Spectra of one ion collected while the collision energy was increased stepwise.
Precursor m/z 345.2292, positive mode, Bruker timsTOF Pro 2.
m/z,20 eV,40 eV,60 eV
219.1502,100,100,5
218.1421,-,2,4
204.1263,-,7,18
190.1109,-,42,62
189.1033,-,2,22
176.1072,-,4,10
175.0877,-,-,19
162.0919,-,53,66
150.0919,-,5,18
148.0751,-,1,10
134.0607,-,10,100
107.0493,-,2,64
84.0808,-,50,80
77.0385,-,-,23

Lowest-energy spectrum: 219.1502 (C13H19N2O+) on top. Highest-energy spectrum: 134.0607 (C8H8NO+) on top.
Adduct: [M+H]+
Formula: C19H28N4O2
Smiles: C1CN(c2cccc(OC)c2)CCN1C(C)c1nnc(CC(C)C)o1
